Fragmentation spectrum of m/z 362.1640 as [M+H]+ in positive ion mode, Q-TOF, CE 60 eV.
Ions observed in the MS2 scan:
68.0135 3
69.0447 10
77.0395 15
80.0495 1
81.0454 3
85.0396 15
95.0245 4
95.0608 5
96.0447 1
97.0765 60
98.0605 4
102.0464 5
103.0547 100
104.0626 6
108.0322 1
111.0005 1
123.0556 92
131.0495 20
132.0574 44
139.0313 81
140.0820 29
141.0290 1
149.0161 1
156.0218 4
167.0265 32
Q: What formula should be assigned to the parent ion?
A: C19H25ClN3O2+
Q: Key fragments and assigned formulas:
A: 167.0265 C9H8ClO+, 139.0313 C8H8Cl+, 123.0556 C6H7N2O+, 103.0547 C8H7+, 97.0765 C5H9N2+
Q: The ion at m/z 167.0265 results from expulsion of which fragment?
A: C10H17N3O
Q: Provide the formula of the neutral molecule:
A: C19H24ClN3O2
Q: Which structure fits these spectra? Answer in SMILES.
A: C1CC(NC(=O)c2cnn(CC(C)C)c2CC)c2cccc(Cl)c2O1
Q: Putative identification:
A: N-(8-chloro-3,4-dihydro-2H-1-benzopyran-4-yl)-5-ethyl-1-(2-methylpropyl)-1H-pyrazole-4-carboxamide
